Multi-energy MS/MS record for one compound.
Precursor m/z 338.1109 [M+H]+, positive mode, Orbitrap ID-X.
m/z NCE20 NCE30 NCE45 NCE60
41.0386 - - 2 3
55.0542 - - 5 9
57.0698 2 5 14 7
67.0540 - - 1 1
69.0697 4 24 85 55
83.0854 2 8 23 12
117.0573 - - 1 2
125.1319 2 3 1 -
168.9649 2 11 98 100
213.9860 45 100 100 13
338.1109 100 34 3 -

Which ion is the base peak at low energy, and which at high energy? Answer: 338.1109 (C17H25BrNO+) and 168.9649 (C7H6Br+), respectively.
1. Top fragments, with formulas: 213.9860 C8H9BrNO+; 168.9649 C7H6Br+; 83.0854 C6H11+; 69.0697 C5H9+; 57.0698 C4H9+
2. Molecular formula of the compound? C17H24BrNO
3. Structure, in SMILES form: CC1CC(NC(=O)Cc2ccc(Br)cc2)CC(C)(C)C1
